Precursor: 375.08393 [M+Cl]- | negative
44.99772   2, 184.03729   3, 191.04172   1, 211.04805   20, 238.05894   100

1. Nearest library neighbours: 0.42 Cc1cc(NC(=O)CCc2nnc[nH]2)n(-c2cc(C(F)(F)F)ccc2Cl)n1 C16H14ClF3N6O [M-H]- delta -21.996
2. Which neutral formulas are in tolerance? C15H15F3N4O2 (-0.5 ppm), C20H18ClFN2 (+0.8 ppm), C13H20N6OS2 (+1.6 ppm), C14H22F2O5S (-3.2 ppm), C18H17FN4S (-3.7 ppm); 39 CHNOPSFCl formulas within 5 ppm
3. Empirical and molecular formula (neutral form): C15H15F3N4O2
4. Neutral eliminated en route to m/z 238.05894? C4H8ClNO2
5. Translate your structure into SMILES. CC(CO)NC(=O)Nc1cnc(-c2cccc(C(F)(F)F)c2)cn1
6. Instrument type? Orbitrap ID-X
7. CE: NCE 60
